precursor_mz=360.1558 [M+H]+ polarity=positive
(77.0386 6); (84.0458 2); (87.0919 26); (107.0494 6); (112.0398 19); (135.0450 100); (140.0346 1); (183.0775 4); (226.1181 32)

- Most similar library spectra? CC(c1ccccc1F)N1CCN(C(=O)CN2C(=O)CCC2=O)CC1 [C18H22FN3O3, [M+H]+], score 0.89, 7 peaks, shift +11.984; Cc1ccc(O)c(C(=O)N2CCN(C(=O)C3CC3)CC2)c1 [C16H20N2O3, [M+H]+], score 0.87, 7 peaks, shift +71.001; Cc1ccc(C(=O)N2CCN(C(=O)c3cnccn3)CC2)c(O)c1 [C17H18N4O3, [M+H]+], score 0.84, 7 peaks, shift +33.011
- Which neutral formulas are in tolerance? C17H27FNO2PS (+0.3 ppm), C18H21N3O5 (+1.1 ppm), C21H20F3NO (-3.3 ppm), C14H27ClFNO6 (-7.2 ppm); 71 CHNOPSFCl formulas within 10 ppm
- Which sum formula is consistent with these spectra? C18H21N3O5
- Fragment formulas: 226.1181 C10H16N3O3+, 135.0450 C8H7O2+, 112.0398 C5H6NO2+, 107.0494 C7H7O+, 87.0919 C4H11N2+
- Any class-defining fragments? 77.0386 = phenyl
- Groups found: amide, imide, phenol, benzene ring, piperazine
- In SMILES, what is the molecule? Cc1ccc(C(=O)N2CCN(C(=O)CN3C(=O)CCC3=O)CC2)c(O)c1
- MS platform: Bruker timsTOF Pro 2
- Energy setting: 40 eV
- CCS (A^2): 178.7
